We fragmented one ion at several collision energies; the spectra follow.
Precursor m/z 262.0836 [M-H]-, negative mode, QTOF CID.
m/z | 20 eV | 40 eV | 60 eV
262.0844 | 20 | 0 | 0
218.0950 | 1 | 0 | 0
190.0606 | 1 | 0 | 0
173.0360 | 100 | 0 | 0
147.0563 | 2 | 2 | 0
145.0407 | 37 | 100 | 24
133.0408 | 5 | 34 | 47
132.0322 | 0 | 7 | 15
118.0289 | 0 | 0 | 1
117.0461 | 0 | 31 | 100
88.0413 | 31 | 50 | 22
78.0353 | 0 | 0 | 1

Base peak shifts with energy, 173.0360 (C9H5N2O2-) first, then 117.0461 (C7H5N2-) at the top of the ramp.
Question: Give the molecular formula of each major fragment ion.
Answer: 173.0360 C9H5N2O2-, 145.0407 C8H5N2O-, 133.0408 C7H5N2O-, 117.0461 C7H5N2-, 88.0413 C3H6NO2-
Question: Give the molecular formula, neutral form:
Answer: C12H13N3O4
Question: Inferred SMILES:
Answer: CC(NC(=O)Cn1c(=O)[nH]c2ccccc21)C(=O)O
